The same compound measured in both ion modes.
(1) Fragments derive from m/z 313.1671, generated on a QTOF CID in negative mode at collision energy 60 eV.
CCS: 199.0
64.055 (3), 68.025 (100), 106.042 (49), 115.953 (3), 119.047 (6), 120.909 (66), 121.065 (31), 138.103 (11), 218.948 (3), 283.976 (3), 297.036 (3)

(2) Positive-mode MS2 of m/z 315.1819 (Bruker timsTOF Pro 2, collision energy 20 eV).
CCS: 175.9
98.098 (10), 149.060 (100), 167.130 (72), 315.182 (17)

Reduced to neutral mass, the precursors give 314.1744 from 313.1671 as [M-H]-, 314.1746 from 315.1819 as [M+H]+.
{"formula": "C17H22N4O2", "fragments": "from the [M+H]+ precursor, 167.130 C8H15N4+; 149.060 C9H9O2+; 98.098 C6H12N+", "smiles": "CCc1ccc(C(=O)N2CCC(Cn3cncn3)CC2)c(O)c1"}
